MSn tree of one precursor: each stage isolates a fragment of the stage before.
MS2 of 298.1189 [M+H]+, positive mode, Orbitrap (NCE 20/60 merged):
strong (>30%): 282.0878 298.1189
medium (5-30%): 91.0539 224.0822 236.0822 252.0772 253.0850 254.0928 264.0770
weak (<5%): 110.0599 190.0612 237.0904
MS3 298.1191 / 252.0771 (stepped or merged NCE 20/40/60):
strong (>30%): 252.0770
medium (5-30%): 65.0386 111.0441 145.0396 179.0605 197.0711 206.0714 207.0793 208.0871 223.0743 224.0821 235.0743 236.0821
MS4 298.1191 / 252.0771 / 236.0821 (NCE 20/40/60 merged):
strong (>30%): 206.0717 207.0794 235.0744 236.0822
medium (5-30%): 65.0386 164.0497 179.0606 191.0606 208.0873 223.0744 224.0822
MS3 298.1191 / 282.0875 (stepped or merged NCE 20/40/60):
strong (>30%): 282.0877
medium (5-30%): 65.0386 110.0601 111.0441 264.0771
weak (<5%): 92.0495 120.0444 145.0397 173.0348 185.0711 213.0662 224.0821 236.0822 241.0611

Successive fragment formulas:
C16H16N3O3+, minus C2H6O gives C14H10N3O2+, minus O gives C14H10N3O+
C16H16N3O3+, minus CH4 gives C15H12N3O3+
1. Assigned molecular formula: C16H15N3O3
2. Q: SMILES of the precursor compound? COc1cc2ncnc(Nc3cccc(O)c3)c2cc1OC
3. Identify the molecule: whi-p180
